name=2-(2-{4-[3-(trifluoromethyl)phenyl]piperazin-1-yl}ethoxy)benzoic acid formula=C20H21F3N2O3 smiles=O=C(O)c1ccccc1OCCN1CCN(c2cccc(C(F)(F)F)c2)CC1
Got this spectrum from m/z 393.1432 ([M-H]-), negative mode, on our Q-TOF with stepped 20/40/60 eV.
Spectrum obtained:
93.035; 100
160.039; 3 = C7H5F3N-
174.054; 10 = C8H7F3N-
229.096; 14 = C11H12F3N2-
255.112; 3 = C13H14F3N2-
393.144; 26 = C20H20F3N2O3-
CCS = 196.6
